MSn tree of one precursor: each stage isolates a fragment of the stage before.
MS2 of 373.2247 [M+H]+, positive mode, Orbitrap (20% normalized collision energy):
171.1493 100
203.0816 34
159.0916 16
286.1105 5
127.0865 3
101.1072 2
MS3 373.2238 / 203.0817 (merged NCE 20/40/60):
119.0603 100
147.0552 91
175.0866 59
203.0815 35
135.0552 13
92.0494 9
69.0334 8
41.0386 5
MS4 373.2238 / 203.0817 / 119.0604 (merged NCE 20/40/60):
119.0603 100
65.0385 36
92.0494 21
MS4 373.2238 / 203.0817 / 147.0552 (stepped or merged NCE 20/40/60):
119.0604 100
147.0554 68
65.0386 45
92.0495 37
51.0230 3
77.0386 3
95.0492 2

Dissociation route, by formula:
C20H29N4O3+, minus C9H18N2O gives C11H11N2O2+, minus C4H4O2 gives C7H7N2+
C20H29N4O3+, minus C9H18N2O gives C11H11N2O2+, minus C3H4O gives C8H7N2O+
Formula	C20H28N4O3
Smiles	CC(C)C(=O)N1CCCN(C(=O)Nc2ccccc2N2CCCC2=O)CC1
